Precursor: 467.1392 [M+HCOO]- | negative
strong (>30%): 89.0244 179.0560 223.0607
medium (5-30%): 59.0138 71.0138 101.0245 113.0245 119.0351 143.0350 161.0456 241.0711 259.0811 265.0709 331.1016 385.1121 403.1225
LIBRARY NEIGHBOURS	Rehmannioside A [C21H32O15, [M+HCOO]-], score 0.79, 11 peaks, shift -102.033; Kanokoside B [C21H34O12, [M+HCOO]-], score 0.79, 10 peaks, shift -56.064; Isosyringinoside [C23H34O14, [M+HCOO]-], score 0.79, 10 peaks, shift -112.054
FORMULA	C17H26O12
FRAGMENTS	385.1121 C17H21O10-, 241.0711 C11H13O6-, 223.0607 C11H11O5-, 179.0560 C6H11O6-, 89.0244 C3H5O3-
CLASS	Terpene glycosides
NP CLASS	Terpenoids; Monoterpenoids
SMILES	COC(=O)C1=COC(OC2OC(CO)C(O)C(O)C2O)C2C1(O)CC(O)C2(C)O
NAME	Lamiide
REPORTED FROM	Phyla dulcis, Phlomis linearis, Phlomis aurea, Penstemon strictus, among others
INSTRUMENT	Orbitrap ID-X
COLLISION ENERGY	NCE 20%
